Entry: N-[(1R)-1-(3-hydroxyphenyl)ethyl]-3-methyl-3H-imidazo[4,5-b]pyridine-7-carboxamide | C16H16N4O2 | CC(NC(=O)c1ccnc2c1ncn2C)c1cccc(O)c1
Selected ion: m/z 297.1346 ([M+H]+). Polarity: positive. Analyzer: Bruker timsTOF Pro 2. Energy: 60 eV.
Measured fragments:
160.052 9; 150.066 4; 132.056 100; 121.065 16; 105.045 15; 103.055 54; 102.047 4; 93.070 14; 91.055 43; 91.030 15; 78.035 6; 77.039 99
CCS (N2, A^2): 176.4
